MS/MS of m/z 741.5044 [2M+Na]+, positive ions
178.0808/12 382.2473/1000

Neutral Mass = 359.2573
Formula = C21H33N3O2
Rdbe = 7
Instrument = Bruker timsTOF Pro 2
Collision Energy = 60 eV
Ccs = 282.3
